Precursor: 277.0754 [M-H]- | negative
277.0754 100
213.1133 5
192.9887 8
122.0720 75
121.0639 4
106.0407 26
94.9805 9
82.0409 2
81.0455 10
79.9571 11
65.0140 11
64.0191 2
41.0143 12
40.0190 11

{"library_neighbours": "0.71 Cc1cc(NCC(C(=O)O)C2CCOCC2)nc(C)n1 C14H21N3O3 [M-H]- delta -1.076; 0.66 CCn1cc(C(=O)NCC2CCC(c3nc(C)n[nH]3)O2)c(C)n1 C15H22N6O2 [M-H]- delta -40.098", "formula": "C12H14N4O2S", "fragments": "122.0720 C6H8N3-, 121.0639 C6H7N3-, 106.0407 C5H4N3-", "class": "Benzenesulfonamides", "smiles": "Cc1cc(NS(=O)(=O)c2ccc(N)cc2)nc(C)n1", "name": "Sulfisomidine", "instrument": "Orbitrap ID-X, MSn scans merged into one pseudo-MS2", "collision_energy": "NCE 20/40/45/60 merged"}
